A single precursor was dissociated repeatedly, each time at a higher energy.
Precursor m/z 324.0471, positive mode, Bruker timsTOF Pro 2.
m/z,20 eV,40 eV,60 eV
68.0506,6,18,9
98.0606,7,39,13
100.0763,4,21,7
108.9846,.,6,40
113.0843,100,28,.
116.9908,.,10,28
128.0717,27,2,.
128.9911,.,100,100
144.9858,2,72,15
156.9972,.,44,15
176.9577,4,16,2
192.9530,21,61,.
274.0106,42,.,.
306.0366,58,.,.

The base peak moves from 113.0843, C6H11NO+, at the lowest energy to 128.9911, C6H3ClF+, at the highest.
ADDUCT: [M+H]+
FORMULA: C12H15ClFNO4S
SMILES: COC1CC(CO)N(S(=O)(=O)c2ccc(F)cc2Cl)C1
